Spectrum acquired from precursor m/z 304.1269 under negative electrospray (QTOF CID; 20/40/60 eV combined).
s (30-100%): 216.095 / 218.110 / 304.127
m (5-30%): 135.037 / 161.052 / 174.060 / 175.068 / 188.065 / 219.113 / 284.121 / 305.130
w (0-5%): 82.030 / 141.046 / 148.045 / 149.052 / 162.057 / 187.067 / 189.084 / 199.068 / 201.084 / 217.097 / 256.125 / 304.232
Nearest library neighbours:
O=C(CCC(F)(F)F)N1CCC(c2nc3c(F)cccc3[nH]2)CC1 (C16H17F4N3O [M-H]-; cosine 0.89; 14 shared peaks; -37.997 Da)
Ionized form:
[M-H]-
Formulas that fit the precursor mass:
C16H17F2N3O (+0.7 ppm), C10H19N5O6 (+2.1 ppm), C8H21F2N5O3S (+2.8 ppm), C13H24ClN3OS (+4.3 ppm); 26 CHNOPSFCl formulas within 10 ppm
Identify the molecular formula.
C16H17F2N3O
Exercise: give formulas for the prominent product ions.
284.121 C16H15FN3O-, 218.110 C12H13FN3-, 216.095 C12H11FN3-, 174.060 C10H7FN2-, 161.052 C9H6FN2-
Which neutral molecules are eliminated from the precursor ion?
FH (hydrogen fluoride) to 284.121
What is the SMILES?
O=C(C1CC1F)N1CCC(c2nc3c(F)cccc3[nH]2)CC1
